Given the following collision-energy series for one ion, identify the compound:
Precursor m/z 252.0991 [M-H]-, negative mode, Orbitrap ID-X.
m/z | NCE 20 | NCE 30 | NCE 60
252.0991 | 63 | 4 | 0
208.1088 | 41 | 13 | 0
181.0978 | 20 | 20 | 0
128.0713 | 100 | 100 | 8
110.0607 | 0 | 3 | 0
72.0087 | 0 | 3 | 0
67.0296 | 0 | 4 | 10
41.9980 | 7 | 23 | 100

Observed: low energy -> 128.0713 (C6H10NO2-) base peak; high energy -> 41.9980 (CNO-) base peak.
formula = C11H15N3O4
smiles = O=C(O)Cn1cc(NC(=O)C2CCCCO2)cn1
